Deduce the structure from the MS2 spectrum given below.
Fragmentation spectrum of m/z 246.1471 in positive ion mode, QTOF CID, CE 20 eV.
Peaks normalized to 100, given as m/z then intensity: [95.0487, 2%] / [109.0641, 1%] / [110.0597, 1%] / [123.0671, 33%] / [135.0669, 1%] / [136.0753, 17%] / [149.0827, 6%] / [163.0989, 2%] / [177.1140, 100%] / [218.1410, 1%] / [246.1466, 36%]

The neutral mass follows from [M+H]+ as 246.1471 - 1.0073 = 245.1398 Da.
Mass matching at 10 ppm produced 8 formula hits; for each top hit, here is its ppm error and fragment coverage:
C8H16FN7O -0.9 ppm, 94%
C11H15N7 +3.8 ppm, 100%
C15H19NO2 -7.2 ppm, 13%
C10H19N3O4 +9.2 ppm, 68%
C8H19N7S -10.0 ppm, 33%
The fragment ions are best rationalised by C11H15N7 (delta +3.8 ppm, RDBE 8).
Subformula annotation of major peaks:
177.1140 C9H13N4+, loss of C2H3N3
149.0827 C7H9N4+, loss of C4H7N3
136.0753 C6H8N4+, loss of C5H8N3
123.0671 C5H7N4+, loss of C6H9N3
Portions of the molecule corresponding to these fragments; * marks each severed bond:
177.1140 *C1CCN(c2cc(N)ncn2)CC1
149.0827 *N1CCC(n2ccnn2)CC1
We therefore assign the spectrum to Nc1cc(N2CCC(n3ccnn3)CC2)ncn1, a compound of formula C11H15N7.
